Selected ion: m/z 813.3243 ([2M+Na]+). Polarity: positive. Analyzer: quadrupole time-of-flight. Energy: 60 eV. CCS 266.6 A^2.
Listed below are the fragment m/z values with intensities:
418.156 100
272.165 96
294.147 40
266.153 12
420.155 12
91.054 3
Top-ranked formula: C22H25N3O2S
Q: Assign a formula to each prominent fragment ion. 418.156 C22H25N3NaO2S+
Notable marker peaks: 91.054 = benzyl/tropylium
Structure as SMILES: CCC(c1ccccc1)C1CCCN1C(=O)CCc1nc(-c2cccs2)no1
